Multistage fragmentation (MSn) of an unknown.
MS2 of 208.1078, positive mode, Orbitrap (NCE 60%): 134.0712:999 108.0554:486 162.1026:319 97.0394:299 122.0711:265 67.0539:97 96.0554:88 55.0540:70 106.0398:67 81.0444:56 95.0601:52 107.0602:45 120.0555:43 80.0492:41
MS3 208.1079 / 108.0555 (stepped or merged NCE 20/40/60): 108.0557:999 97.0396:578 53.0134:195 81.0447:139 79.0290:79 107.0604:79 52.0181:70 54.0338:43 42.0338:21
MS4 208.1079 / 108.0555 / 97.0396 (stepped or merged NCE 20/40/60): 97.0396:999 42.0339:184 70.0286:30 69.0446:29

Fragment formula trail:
C10H14N3O2+, minus C5H8O2 gives C5H6N3+
Which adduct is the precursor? [M+H]+. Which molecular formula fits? C10H13N3O2. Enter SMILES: O=C(O)C1CCCN(c2ncccn2)C1.
